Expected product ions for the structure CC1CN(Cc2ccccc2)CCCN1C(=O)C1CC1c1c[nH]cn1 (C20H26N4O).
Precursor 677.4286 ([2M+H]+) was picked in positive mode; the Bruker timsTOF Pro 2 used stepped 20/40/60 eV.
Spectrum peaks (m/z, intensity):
| MZ | Height (%) | Annotation |
| :--- | :--- | :--- |
| 339.2180 | 100 | C20H27N4O+ |
| 225.1055 | 8 |  |
| 205.1722 | 28 | C13H21N2+ |
| 199.1214 | 11 |  |
| 192.1107 | 7 |  |
| 171.0931 | 12 | C11H11N2+ |
| 107.0598 | 8 | C6H7N2+ |
CCS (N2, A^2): 263.2
